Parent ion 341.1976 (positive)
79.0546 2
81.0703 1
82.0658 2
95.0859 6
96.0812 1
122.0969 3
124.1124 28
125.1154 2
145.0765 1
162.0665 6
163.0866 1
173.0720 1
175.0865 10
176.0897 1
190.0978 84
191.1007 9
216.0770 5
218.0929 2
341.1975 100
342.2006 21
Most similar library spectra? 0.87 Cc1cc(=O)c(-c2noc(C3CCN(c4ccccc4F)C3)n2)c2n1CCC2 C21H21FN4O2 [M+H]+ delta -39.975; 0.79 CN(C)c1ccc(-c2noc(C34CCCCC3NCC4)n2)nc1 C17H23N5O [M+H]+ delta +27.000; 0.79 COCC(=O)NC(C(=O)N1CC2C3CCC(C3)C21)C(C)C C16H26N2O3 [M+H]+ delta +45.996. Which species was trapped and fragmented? [M+H]+. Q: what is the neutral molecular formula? C19H24N4O2. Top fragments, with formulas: 190.0978 C10H12N3O+, 175.0865 C10H11N2O+, 124.1124 C8H14N+. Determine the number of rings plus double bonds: 10. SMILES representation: Cc1cc(=O)c(-c2noc(C34CCCCC3NCC4)n2)c2n1CCC2. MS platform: Bruker timsTOF Pro 2. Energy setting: 20/40/60 eV combined. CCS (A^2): 183.5.
